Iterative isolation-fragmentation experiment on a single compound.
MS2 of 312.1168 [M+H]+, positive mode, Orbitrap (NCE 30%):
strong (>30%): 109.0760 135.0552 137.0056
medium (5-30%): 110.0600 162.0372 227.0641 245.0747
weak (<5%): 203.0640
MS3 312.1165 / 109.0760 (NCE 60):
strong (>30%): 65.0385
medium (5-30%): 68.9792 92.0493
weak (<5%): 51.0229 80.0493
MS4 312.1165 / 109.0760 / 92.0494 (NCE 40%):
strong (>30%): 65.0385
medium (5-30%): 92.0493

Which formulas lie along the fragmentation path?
C17H18N3OS+, minus C11H9NOS gives C6H9N2+, minus H3N gives C6H6N+
What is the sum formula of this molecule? C17H17N3OS. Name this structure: EiM08-39258. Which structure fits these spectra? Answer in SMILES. O=C(CC(c1ccsc1)n1cccc1)NCc1ccccn1.
